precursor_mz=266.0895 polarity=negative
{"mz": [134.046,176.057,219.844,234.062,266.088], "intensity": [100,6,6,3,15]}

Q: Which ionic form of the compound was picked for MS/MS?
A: [M-H]-
Q: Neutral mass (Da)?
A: 267.0968
Q: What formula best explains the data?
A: C10H13N5O4
Q: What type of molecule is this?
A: Nucleosides, nucleotides, and analogues / Purine nucleosides
Q: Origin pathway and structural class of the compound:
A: Carbohydrates > Nucleosides
Q: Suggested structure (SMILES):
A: Nc1ncnc2c1ncn2C1OC(CO)C(O)C1O
Q: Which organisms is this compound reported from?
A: Crocus sativus, Ophiocordyceps sinensis, Panax ginseng, among others
Q: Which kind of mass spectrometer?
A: Orbitrap ID-X
Q: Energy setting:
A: NCE 20
